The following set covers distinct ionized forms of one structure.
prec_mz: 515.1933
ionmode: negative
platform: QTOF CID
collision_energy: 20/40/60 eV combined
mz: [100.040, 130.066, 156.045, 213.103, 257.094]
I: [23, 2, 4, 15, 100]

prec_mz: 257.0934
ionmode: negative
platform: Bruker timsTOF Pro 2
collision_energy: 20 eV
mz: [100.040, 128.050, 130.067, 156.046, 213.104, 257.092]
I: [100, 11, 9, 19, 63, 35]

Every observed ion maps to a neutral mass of 258.1003 from 515.1933 as [2M-H]-; 258.1007 from 257.0934 as [M-H]-.
FORMULA	C14H14N2O3
FRAGMENTS	from the [2M-H]- precursor, 257.094 C14H13N2O3-, 213.103 C13H13N2O-, 156.045 C10H6NO-, 100.040 C4H6NO2-
SMILES	C1C(C(=O)O)CN1C(=O)Cc1c[nH]c2ccccc12
